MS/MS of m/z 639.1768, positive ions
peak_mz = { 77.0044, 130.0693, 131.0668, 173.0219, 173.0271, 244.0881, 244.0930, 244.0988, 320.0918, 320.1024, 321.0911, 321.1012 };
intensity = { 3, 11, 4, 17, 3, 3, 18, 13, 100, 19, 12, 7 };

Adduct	[2M+H]+
Formula	C14H16F3NO2S
Smiles	CC1(C)CN(C(=O)c2cccc(C(F)(F)F)c2)CCS1=O
Instrument	Bruker timsTOF Pro 2
Collision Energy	20/40/60 eV combined
Ccs	250.1
